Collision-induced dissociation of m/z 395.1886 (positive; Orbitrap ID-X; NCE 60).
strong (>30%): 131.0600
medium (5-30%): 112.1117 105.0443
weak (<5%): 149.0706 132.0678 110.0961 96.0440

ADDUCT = [M+H]+
FORMULA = C22H26N4OS
SMILES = CN1CCC(CNC(=O)c2ccccc2SCc2cn3ccccc3n2)CC1
